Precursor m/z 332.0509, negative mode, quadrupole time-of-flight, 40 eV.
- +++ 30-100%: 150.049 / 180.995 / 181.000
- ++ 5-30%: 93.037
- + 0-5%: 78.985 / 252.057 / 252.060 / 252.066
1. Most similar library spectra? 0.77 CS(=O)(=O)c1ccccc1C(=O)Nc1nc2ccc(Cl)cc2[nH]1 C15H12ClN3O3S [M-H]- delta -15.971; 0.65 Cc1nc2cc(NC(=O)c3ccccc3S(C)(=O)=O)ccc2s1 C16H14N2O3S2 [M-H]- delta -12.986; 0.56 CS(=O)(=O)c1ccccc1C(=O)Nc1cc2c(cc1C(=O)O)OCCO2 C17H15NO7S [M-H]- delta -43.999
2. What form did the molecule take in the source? [M-H]-
3. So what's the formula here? C15H12FN3O3S
4. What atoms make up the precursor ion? C15H11FN3O3S-
5. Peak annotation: 252.057 C14H7FN3O-, 180.995 C8H5O3S-, 150.049 C7H5FN3-, 78.985 CH3O2S-
6. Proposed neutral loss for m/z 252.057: CH4O2S
7. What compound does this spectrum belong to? N-(6-fluoro-1H-1,3-benzodiazol-2-yl)-2-methanesulfonylbenzamide
8. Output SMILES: CS(=O)(=O)c1ccccc1C(=O)Nc1nc2ccc(F)cc2[nH]1
